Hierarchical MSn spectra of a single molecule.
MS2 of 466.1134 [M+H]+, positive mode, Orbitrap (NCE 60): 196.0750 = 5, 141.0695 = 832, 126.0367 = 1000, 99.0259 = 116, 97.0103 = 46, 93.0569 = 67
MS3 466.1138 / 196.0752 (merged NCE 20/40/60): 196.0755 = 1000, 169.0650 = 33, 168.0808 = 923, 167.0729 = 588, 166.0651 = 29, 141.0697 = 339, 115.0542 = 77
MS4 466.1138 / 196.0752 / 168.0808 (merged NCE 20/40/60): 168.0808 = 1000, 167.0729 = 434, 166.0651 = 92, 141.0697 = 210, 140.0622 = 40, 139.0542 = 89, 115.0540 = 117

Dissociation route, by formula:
C25H24NO4S2+, minus C12H14O3S2 gives C13H10NO+, minus CO gives C12H10N+
- Formula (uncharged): C25H23NO4S2
- What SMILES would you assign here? COc1ccc(S(=O)(=O)C(CNC(=O)Cc2cccc3ccccc23)c2cccs2)cc1
